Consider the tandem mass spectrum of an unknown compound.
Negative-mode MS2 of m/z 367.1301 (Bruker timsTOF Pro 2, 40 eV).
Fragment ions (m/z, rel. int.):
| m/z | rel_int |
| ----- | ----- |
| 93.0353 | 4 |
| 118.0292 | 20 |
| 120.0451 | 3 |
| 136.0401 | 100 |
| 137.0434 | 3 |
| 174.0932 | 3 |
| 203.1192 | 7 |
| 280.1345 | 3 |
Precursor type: [M-H]-
Exact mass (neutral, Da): 368.1372
PRECURSOR_FORMULA: C20H19N2O5-
Major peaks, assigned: 280.1345 C18H18NO2-, 136.0401 C7H6NO2-, 120.0451 C7H6NO-, 118.0292 C7H4NO-, 93.0353 C6H5O-
Assign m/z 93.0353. C6H5O-
The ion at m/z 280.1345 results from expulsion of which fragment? C2HNO3
Which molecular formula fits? C20H20N2O5
What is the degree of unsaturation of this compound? 12
What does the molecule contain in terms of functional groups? carboxylic acid; amide; benzene ring; pyrrolidine
Give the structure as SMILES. O=C(N)c1ccccc1OCc1cccc(C(=O)N2CCCC2C(=O)O)c1
